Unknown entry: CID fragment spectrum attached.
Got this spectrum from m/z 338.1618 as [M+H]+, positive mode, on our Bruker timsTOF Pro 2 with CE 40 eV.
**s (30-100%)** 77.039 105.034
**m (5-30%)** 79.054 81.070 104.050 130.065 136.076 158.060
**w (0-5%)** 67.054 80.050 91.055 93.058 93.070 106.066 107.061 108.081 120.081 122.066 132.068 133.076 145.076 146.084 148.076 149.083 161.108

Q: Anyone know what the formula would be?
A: C18H19N5O2
Q: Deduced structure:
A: O=C(NCc1cn(Cc2noc3c2CCCC3)nn1)c1ccccc1
